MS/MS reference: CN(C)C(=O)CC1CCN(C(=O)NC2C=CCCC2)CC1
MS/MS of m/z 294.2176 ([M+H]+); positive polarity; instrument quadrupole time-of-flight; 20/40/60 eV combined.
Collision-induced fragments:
(72.0447,294) / (81.0699,82) / (82.0653,156) / (126.0922,158) / (154.1231,157) / (171.1498,43) / (197.1291,999) / (214.1558,230)
